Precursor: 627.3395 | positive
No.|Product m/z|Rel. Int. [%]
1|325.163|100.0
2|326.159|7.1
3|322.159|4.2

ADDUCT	[2M+Na]+
FORMULA	C16H22N4O2
FRAGMENTS	325.163 C16H22N4NaO2+
INSTRUMENT	Bruker timsTOF Pro 2
COLLISION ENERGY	40 eV
CCS	248.1
